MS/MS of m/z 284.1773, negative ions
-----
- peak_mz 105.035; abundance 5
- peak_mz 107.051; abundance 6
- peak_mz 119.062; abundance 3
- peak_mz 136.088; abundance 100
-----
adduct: [M-H]-
formula: C17H23N3O
precursor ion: C17H22N3O-
groups: phenol; secondary amine; benzene ring; pyrazole
smiles: CC(C)n1ncc2c1C(NCc1ccc(O)cc1)CCC2
instrument: Bruker timsTOF Pro 2
collision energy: 40 eV
ccs: 171.2
